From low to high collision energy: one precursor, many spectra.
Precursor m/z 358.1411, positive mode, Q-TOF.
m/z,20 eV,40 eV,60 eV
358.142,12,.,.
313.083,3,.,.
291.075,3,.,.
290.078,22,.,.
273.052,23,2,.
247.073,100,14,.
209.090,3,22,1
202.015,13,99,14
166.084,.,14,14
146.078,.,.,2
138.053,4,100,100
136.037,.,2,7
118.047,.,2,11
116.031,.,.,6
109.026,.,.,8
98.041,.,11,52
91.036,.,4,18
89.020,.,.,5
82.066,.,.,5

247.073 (C7H14F3N2O2S+) dominates at low energy and 138.053 (C5H7F3N+) at high energy.
How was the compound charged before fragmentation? [M+H]+
Fragment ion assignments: 290.078 C8H15F3N3O3S+; 273.052 C8H12F3N2O3S+; 247.073 C7H14F3N2O2S+; 209.090 C8H12F3N2O+; 202.015 C5H7F3NO2S+; 138.053 C5H7F3N+; 118.047 C5H6F2N+; 91.036 C4H5F2+
State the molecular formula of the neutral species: C13H22F3N3O3S
Putative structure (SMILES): CCC=CCNC(=O)N1CC(C(F)(F)F)C(S(=O)(=O)N(C)C)C1
